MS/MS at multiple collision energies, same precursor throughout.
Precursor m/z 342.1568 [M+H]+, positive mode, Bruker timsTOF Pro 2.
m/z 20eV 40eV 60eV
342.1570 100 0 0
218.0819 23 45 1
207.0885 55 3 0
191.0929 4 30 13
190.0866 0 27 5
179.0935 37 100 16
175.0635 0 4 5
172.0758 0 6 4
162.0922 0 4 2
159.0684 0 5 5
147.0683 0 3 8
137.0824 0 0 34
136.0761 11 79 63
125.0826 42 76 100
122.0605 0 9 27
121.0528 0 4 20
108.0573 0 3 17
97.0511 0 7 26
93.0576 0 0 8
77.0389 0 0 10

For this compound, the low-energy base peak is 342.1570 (C17H20N5O3+) and the high-energy base peak is 125.0826 (C5H9N4+).
fragments	218.0819 C12H12NO3+, 207.0885 C9H11N4O2+, 191.0929 C9H11N4O+, 190.0866 C11H12NO2+, 179.0935 C8H11N4O+, 137.0824 C6H9N4+, 136.0761 C8H10NO+, 125.0826 C5H9N4+
formula	C17H19N5O3
smiles	C1C(=O)N(c2ccc(OC)cc2)CC1C(=O)N1CCCn2ncnc21
name	1-(4-methoxyphenyl)-4-{4H,5H,6H,7H-[1,2,4]triazolo[1,5-a]pyrimidine-4-carbonyl}pyrrolidin-2-one
